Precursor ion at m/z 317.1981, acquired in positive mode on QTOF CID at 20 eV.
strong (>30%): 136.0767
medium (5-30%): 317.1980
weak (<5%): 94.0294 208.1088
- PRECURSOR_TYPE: [M+H]+
- Based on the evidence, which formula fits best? C17H24N4O2
- Assign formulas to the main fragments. 208.1088 C10H14N3O2+, 136.0767 C8H10NO+, 94.0294 C5H4NO+
- Count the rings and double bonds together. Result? 8
- Suggested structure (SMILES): CC(C)n1cccc1C(=O)N1CCN(Cc2cc(C)on2)CC1
- Identity: 1-[(5-methyl-1,2-oxazol-3-yl)methyl]-4-[1-(propan-2-yl)-1H-pyrrole-2-carbonyl]piperazine
